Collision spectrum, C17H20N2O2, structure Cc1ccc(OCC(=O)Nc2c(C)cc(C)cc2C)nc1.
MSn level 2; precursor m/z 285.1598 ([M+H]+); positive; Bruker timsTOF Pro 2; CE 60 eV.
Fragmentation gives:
**Major, over 30%** 92.050 [C6H6N+],94.066 [C6H8N+]
**Moderate, 5 to 30%** 77.039 [C6H5+],78.034 [C5H4N+],93.058 [C6H7N+],122.060 [C7H8NO+]
CCS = 237.8
